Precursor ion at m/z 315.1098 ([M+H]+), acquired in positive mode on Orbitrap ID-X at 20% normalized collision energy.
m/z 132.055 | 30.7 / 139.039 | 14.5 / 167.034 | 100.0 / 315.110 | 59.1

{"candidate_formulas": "C16H10N8 (-1.0 ppm), C14H22Cl2F2O (+3.0 ppm), C15H14N4O4 (+3.2 ppm), C13H16F2N4OS (+3.9 ppm); 25 CHNOPSFCl formulas within 5 ppm", "formula": "C15H14N4O4", "fragments": "167.034 C8H7O4+; 139.039 C7H7O3+; 132.055 C7H6N3+", "groups": "amide, pyridine", "smiles": "Cc1cc(=O)c(OCC(=O)NCc2nnc3ccccn23)co1"}
